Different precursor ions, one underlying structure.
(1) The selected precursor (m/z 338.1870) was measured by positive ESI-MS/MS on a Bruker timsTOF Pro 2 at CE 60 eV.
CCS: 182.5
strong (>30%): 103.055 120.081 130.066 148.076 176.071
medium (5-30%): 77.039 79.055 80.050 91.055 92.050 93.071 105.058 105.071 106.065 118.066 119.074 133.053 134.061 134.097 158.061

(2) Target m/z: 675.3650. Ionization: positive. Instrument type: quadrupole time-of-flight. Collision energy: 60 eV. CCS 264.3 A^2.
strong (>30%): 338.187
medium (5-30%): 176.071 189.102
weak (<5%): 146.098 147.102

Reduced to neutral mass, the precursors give 337.1797 from 338.1870 as [M+H]+, 337.1789 from 675.3650 as [2M+H]+.
What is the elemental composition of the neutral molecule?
C20H23N3O2
Which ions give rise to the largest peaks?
from the [M+H]+ precursor, 176.071 C10H10NO2+; 148.076 C9H10NO+; 130.066 C9H8N+; 120.081 C8H10N+; 103.055 C8H7+
Q: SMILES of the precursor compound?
c1cccc(C2CCCN(C(=O)c3cc(=O)[nH]c4c3CCCC4)C2)n1
Proposed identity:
4-[3-(pyridin-2-yl)piperidine-1-carbonyl]-1,2,5,6,7,8-hexahydroquinolin-2-one
